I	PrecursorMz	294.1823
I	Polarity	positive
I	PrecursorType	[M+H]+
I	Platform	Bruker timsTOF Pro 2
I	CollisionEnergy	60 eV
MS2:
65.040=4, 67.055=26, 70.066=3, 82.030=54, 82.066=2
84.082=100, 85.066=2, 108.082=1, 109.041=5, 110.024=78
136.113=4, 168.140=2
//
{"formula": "C15H23N3O3", "smiles": "C1CN(C2CCCC2NC(=O)Cc2ccon2)CC1OC"}
